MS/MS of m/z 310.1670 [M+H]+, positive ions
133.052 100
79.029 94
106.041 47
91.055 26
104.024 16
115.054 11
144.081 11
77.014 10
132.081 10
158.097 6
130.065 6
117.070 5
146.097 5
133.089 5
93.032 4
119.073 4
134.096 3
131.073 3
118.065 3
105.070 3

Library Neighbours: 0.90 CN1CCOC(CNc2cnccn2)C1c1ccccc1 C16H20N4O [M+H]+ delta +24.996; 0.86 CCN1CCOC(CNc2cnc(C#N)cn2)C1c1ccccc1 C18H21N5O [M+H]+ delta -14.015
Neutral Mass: 309.1590
Candidate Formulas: C17H19N5O (+2.5 ppm), C9H20F5N5O (+3.0 ppm), C13H25ClFN3O2 (-7.1 ppm), C15H29Cl2NO (-9.4 ppm); 21 CHNOPSFCl formulas within 10 ppm
Formula: C17H19N5O
Fragments: 133.052 C6H5N4+; 106.041 C5H4N3+; 79.029 C4H3N2+
Diagnostic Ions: 91.055 = benzyl/tropylium
Smiles: CN1CCOC(CNc2nccnc2C#N)C1c1ccccc1
Name: 3-({[(2S,3S)-4-methyl-3-phenylmorpholin-2-yl]methyl}amino)pyrazine-2-carbonitrile
Instrument: Bruker timsTOF Pro 2
Collision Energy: 60 eV
Ccs: 172.4
